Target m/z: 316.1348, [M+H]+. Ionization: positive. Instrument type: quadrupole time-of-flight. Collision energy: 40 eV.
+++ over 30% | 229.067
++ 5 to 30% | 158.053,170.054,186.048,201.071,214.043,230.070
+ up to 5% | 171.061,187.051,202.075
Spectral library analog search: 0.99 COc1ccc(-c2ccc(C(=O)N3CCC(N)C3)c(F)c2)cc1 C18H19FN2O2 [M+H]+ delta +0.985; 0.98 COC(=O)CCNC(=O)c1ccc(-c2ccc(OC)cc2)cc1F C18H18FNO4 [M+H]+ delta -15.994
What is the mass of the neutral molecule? 315.1271
Provide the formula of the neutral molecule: C18H18FNO3
Peak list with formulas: 229.067 C14H10FO2+; 214.043 C13H7FO2+; 201.071 C13H10FO+; 186.048 C12H7FO+; 170.054 C12H7F+; 158.053 C11H7F+
Canonical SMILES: COc1ccc(-c2ccc(C(=O)N3CCOCC3)c(F)c2)cc1
